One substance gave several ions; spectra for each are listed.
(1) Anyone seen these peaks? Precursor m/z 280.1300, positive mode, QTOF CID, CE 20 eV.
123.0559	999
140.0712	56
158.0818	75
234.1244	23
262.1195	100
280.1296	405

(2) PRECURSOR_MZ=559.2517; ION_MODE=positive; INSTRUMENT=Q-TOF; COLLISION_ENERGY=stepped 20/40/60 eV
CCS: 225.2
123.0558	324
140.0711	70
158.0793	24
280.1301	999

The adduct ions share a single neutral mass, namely 279.1227 from 280.1300 as [M+H]+; 279.1222 from 559.2517 as [2M+H]+.
formula	C13H17N3O4
fragments	from the [M+H]+ precursor, 262.1195 C13H16N3O3+, 158.0818 C7H12NO3+, 140.0712 C7H10NO2+, 123.0559 C6H7N2O+
smiles	Cc1n[nH]c(C(=O)N2CC3COCC3(C(=O)O)C2)c1C
